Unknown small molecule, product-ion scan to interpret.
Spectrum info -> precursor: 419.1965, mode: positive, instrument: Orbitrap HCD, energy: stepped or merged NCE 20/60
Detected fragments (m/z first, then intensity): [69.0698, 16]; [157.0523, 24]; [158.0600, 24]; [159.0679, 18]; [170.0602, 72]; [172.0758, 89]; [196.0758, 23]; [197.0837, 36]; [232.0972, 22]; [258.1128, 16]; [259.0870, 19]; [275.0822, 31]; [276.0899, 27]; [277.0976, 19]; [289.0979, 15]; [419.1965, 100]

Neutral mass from [M+H]+: 419.1965 - 1.0073 = 418.1892 Da.
My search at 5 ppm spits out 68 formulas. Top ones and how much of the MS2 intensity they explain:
C25H26N2O4 -0.1 ppm, 100%
C18H26N8O2S -1.7 ppm, 92%
C20H27ClN6O2 +2.0 ppm, 81%
C19H27N6O3P +2.4 ppm, 81%
C22H27FN2O5 -2.8 ppm, 75%
We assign C25H26N2O4, which fits the MS/MS peaks best (-0.1 ppm; RDBE = 14).
How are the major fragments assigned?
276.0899 C17H12N2O2+, loss of C8H15O2
275.0822 C17H11N2O2+, loss of C8H16O2
232.0972 C13H14NO3+, loss of C12H13NO
197.0837 C13H11NO+, loss of C12H16NO3
196.0758 C13H10NO+, loss of C12H17NO3
172.0758 C11H10NO+, loss of C14H17NO3
170.0602 C11H8NO+, loss of C14H19NO3
158.0600 C10H8NO+, loss of C15H19NO3
157.0523 C10H7NO+, loss of C15H20NO3
Answer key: CY2 (C25H26N2O4); SMILES CCN1C(=CC=Cc2oc3ccccc3[n+]2CCCCCC(=O)[O-])Oc2ccccc21
